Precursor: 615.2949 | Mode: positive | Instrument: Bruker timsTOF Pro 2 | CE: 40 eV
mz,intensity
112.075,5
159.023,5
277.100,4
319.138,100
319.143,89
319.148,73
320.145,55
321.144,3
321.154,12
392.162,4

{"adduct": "[2M+Na]+", "formula": "C18H20N2O2", "precursor_ion": "C36H40N4NaO4+", "fragments": "319.143 C18H20N2NaO2+; 112.075 C6H10NO+", "smiles": "C1CN(C(=O)C2CC2)CCC1C(=O)Nc1cccc(C#C)c1", "name": "1-cyclopropanecarbonyl-N-(3-ethynylphenyl)piperidine-4-carboxamide"}
